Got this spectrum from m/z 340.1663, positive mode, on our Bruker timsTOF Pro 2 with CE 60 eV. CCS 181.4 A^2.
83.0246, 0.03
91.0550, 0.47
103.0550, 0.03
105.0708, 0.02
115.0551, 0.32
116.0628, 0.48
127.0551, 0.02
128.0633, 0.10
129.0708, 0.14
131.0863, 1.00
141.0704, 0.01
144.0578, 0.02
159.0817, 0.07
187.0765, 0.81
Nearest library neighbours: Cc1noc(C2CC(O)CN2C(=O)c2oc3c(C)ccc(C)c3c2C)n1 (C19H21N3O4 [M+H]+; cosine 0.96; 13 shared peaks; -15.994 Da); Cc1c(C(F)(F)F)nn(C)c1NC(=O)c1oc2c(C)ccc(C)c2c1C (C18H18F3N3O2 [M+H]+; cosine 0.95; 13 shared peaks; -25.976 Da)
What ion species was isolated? [M+H]+
Formula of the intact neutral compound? C19H21N3O3
Major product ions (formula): 187.0765 C12H11O2+; 131.0863 C10H11+; 129.0708 C10H9+; 116.0628 C9H8+; 115.0551 C9H7+
Annotated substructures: amide; benzene ring; pyrrolidine; furan
Give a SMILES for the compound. Cc1noc(C2CCCN2C(=O)c2oc3c(C)ccc(C)c3c2C)n1
